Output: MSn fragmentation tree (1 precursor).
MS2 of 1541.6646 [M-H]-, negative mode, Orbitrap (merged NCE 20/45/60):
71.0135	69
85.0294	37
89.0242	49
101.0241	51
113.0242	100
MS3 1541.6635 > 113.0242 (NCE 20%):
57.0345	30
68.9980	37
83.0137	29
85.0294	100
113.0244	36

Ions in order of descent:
C70H109O37- -(C65H104O34)-> C5H5O3-
{"formula": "C70H110O37", "smiles": "CC1OC(OC2C(C)OC(OC(=O)C34CCC(C)(C)CC3C3=CCC5C6(C)CCC(OC7OC(C(=O)O)C(O)C(OC8OCC(O)C(O)C8O)C7OC7OC(CO)C(O)C(O)C7O)C(C)(C=O)C6CCC5(C)C3(C)CC4O)C(OC3OC(CO)C(O)C(O)C3O)C2O)C(O)C(O)C1OC1OCC(O)C(O)C1O"}
